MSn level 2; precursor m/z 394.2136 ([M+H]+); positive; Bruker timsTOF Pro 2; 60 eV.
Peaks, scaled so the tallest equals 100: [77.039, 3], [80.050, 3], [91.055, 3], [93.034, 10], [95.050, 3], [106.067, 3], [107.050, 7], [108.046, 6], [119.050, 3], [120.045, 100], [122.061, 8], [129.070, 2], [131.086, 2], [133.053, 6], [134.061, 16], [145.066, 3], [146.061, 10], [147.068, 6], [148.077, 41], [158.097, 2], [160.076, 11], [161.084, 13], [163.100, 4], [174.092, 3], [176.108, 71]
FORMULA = C23H27N3O3
SMILES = CC1(C)CN(CC(=O)NCc2cccc(C(=O)NC3CC3)c2)c2ccccc2O1
